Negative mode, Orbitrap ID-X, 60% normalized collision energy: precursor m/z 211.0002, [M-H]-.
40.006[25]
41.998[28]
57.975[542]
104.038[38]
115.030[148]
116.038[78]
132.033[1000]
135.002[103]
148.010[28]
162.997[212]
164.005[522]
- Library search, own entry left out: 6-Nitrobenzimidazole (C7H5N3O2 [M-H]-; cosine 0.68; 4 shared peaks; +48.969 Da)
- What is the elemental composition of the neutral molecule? C8H8N2OS2
- 2D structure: CSC1=N[S+]([O-])c2ccccc2N1
